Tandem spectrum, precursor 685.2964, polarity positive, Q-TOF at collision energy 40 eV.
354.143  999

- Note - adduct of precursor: [2M+Na]+
- Which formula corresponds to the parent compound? C17H21N3O4
- Ion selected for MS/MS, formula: C34H42N6NaO8+
